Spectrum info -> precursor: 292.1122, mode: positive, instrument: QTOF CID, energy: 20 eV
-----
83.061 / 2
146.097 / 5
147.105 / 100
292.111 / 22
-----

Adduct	[M+H]+
Neutral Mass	291.1041
Formula	C14H17N3O2S
Fragments	147.105 C10H13N+, 146.097 C10H12N+
Groups	aniline nitrogen, sulfonamide, benzene ring, imidazole
Smiles	C1CCCc2ccccc2N1S(=O)(=O)c1cn(C)cn1
